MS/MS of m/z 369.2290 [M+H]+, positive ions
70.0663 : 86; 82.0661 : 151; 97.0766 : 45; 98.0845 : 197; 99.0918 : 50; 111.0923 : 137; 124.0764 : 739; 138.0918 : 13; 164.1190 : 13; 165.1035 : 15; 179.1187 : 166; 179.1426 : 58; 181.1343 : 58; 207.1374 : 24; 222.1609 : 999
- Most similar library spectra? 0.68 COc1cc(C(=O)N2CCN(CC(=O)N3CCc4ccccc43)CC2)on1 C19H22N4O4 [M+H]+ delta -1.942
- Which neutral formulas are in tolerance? C16H31F3N4S (-1.2 ppm), C21H28N4O2 (+1.4 ppm), C18H29F5N2 (-9.1 ppm), C13H29FN6O5 (+9.2 ppm); 41 CHNOPSFCl formulas within 10 ppm
- what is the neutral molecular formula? C21H28N4O2
- Which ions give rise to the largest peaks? 222.1609 C12H20N3O+; 179.1187 C10H15N2O+; 124.0764 C7H10NO+; 98.0845 C5H10N2+; 82.0661 C5H8N+
- Deduced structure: Cc1noc(C)c1CCN1CCN(CC(=O)N2CCc3ccccc32)CC1
- Which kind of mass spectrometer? Bruker timsTOF Pro 2
- Which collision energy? 40 eV
- Collision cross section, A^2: 188.2
